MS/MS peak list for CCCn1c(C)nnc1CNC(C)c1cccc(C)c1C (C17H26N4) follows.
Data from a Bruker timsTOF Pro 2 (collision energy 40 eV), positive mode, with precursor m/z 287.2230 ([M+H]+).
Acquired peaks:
133.101: 999
84.055: 743
126.102: 639
138.102: 502
96.055: 347
155.128: 240
105.070: 185
131.086: 127
